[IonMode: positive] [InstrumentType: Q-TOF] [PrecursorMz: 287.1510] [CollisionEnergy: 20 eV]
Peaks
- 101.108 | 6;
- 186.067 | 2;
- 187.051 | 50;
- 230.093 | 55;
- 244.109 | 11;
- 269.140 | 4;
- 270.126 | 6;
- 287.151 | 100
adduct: [M+H]+
candidate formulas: C7H20ClFN8O (+1.6 ppm), C15H18N4O2 (+2.6 ppm), C11H23FO7 (+3.3 ppm), C9H20F2N4O4 (-5.4 ppm); 22 CHNOPSFCl formulas within 10 ppm
formula: C15H18N4O2
groups: amide, phenol, secondary amine, benzene ring, piperazine, pyrazole
smiles: CC1CN(C(=O)c2cc(-c3ccccc3O)[nH]n2)CCN1
name: 2-{3-[(3R)-3-methylpiperazine-1-carbonyl]-1H-pyrazol-5-yl}phenol
